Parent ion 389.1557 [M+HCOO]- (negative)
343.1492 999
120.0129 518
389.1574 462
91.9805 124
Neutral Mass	344.1570
Formula	C16H25FN2O3S
Precursor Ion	C17H26FN2O5S-
Rdbe	5
Smiles	O=C(NCCN1CCCS1(=O)=O)C12CC3CC(CC(F)(C3)C1)C2
Instrument	Bruker timsTOF Pro 2
Collision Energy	20/40/60 eV combined
Ccs	187.1
